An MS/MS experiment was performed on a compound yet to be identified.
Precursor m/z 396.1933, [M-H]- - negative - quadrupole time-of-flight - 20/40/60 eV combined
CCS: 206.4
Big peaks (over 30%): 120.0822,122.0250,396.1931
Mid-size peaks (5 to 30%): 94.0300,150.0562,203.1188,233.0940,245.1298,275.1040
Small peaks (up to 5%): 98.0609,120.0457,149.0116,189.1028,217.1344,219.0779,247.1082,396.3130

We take [M-H]-, so the intact neutral weighs 396.1933 + 1.0073 = 397.2006 Da.
With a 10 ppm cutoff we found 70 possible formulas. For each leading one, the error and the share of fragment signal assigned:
C15H27N9O2S -0.7 ppm, 100%
C22H27N3O4 +1.1 ppm, 100%
C19H28FN3O5 -1.8 ppm, 100%
C20H32NO5P -3.1 ppm, 100%
Fragment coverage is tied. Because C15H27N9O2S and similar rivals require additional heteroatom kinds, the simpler C22H27N3O4 is chosen (+1.1 ppm; RDBE 11).
The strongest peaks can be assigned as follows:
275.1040 C14H15N2O4-, loss of C8H11N
247.1082 C13H15N2O3-, loss of C9H11NO
245.1298 C14H17N2O2-, loss of C8H9NO2
233.0940 C12H13N2O3-, loss of C10H13NO
203.1188 C12H15N2O-, loss of C10H11NO3
150.0562 C8H8NO2-, loss of C14H18N2O2
122.0250 C6H4NO2-, loss of C16H22N2O2
120.0822 C8H10N-, loss of C14H16N2O4
94.0300 C5H4NO-, loss of C17H22N2O3
Proposed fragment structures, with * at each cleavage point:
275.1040 *C(=O)CN(CC)CC(=O)Nc1ccc2c(c1)OCCO2
247.1082 *CN(CC)CC(=O)Nc1ccc2c(c1)OCCO2
245.1298 *C(=O)CN(CC)CC(=O)Nc1ccc(CC)cc1
233.0940 *N(CC)CC(=O)Nc1ccc2c(c1)OCCO2
The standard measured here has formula C22H27N3O4 and structure CCc1ccc(NC(=O)CN(CC)CC(=O)Nc2ccc3c(c2)OCCO3)cc1.
